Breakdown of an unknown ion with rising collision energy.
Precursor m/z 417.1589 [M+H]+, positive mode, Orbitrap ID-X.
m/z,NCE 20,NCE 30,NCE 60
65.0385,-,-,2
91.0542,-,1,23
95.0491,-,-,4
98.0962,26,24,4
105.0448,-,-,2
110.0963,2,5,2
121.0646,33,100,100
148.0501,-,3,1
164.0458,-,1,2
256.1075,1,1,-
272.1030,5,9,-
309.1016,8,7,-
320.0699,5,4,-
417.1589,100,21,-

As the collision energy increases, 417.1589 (C20H25N4O4S+) gives way to 121.0646 (C8H9O+) as the dominant ion.
1. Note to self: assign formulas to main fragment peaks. 121.0646 C8H9O+; 98.0962 C6H12N+; 91.0542 C7H7+
2. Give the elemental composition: C20H24N4O4S
3. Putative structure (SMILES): c1(OC)cccc(Cn2nc3ccc(S(=O)(=O)N4CCC(C)CC4)cn3c2=O)c1
